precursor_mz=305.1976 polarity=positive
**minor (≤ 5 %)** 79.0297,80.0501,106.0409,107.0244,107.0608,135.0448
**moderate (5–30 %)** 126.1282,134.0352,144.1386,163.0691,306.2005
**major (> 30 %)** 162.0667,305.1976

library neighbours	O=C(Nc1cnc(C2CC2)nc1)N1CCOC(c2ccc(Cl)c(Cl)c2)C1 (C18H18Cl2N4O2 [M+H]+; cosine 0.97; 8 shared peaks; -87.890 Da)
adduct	[M+H]+
neutral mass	304.1899
formula	C16H24N4O2
precursor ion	C16H25N4O2+
smiles	CC1(C)CN(C(=O)Nc2cnc(C3CC3)nc2)CC(C)(C)O1
instrument	Bruker timsTOF Pro 2
collision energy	stepped 20/40/60 eV
ccs	183.2
